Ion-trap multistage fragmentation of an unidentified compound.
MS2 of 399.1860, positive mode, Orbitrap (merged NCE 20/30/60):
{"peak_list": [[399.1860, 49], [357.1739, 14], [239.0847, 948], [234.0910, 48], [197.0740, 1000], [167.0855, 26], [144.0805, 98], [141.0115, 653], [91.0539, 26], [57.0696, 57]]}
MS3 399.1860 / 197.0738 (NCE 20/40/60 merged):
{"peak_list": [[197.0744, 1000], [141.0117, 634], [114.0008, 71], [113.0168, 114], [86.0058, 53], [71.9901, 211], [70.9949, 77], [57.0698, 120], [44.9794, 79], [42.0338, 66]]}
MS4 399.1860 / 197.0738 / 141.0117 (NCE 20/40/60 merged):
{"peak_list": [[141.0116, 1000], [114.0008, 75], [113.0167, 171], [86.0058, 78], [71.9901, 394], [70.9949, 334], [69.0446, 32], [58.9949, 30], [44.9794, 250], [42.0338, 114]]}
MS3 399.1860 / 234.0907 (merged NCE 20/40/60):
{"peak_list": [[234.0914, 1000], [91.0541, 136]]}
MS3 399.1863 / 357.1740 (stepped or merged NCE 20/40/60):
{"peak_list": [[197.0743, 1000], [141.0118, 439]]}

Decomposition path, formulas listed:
C21H27N4O2S+, minus C12H14N2O gives C9H13N2OS+, minus C4H8 gives C5H5N2OS+
C21H27N4O2S+, minus C2H2O gives C19H25N4OS+
Adduct: [M+H]+
Formula: C21H26N4O2S
Class: Organoheterocyclic compounds > Indoles and derivatives > Indoles
Smiles: CC(=O)N(CC(C)C)c1nc(C)c(C(=O)NCCc2c[nH]c3ccccc23)s1
